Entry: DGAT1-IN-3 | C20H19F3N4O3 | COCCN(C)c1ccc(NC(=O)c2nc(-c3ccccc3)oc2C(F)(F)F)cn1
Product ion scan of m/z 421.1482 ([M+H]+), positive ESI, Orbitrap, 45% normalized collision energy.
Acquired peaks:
mass = [149.095,151.087,176.082,208.108,214.048]
h = [2,3,100,3,6]
